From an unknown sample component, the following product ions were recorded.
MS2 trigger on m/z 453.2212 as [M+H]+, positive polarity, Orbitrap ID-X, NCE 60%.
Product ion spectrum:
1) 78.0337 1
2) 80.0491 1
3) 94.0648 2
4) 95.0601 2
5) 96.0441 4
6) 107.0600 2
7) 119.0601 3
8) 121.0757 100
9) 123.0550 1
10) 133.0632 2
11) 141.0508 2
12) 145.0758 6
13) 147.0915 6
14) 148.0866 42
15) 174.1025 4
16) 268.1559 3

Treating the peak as [M+H]+ leaves a neutral of 453.2212 - 1.0073 = 452.2139 Da.
87 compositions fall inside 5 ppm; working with C24H26F2N6O (+0.7 ppm; RDBE 14).
Explained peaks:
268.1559 C15H18N5+, loss of C9H9F2NO
174.1025 C10H12N3+, loss of C14H15F2N3O
148.0866 C8H10N3+, loss of C16H17F2N3O
147.0915 C9H11N2+, loss of C15H16F2N4O
145.0758 C9H9N2+, loss of C15H18F2N4O
121.0757 C7H9N2+, loss of C17H18F2N4O
96.0441 C5H6NO+, loss of C19H21F2N5
Fragmentation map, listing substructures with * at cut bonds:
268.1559 *C(C)c1cncc(N2CCN(c3ccccn3)CC2)n1
147.0915 *CCN(CC*)c1ccccn1
145.0758 *CCN(CC*)c1ccccn1
96.0441 *CCC(=O)NC(*)C
Output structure CC(NC(=O)CCc1ccc(F)c(F)c1)c1cncc(N2CCN(c3ccccn3)CC2)n1, formula C24H26F2N6O.
